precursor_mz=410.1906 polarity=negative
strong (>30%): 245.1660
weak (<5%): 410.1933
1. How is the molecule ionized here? [M-H]-
2. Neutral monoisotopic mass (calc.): 411.1980
3. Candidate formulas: C23H29N3O2S (-0.4 ppm), C12H26FN9O6 (-2.8 ppm), C13H30FN9OS2 (-4.9 ppm); 48 CHNOPSFCl formulas within 5 ppm
4. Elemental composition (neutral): C23H29N3O2S
5. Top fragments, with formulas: 245.1660 C15H21N2O-
6. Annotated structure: C1CN(C(=O)Nc2cccc(SC)c2)CC(C)(C(=O)NCc2ccc(C)cc2)C1
7. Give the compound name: 3-METHYL-N3-[(4-METHYLPHENYL)METHYL]-N1-[3-(METHYLSULFANYL)PHENYL]PIPERIDINE-1,3-DICARBOXAMIDE
8. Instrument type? Orbitrap ID-X
9. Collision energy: 20% (normalized)
